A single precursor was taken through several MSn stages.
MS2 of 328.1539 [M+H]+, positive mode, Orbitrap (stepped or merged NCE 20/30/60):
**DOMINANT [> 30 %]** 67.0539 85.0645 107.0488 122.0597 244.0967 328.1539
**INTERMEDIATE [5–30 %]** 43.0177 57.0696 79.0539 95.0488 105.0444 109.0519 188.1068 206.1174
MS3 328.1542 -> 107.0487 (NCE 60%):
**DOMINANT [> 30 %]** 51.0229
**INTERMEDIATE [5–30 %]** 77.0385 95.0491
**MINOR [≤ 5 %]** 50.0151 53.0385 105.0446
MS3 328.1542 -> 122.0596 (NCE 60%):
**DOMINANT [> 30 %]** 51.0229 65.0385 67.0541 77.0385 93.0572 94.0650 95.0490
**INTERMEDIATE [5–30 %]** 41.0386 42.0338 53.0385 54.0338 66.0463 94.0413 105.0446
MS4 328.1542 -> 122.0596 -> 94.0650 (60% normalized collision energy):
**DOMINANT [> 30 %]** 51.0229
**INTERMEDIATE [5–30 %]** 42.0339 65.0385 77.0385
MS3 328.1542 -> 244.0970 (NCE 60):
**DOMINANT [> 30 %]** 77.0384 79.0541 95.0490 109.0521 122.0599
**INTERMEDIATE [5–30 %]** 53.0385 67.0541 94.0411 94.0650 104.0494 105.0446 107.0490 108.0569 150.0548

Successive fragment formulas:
C19H22NO4+ -(C12H15NO3)-> C7H7O+
C19H22NO4+ -(C12H14O3)-> C7H8NO+ -(CO)-> C6H8N+
C19H22NO4+ -(C5H8O)-> C14H14NO3+
Suggest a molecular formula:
C19H21NO4
What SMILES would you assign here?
O=C(COc1ccccc1)Nc1cccc(OCC2CCCO2)c1
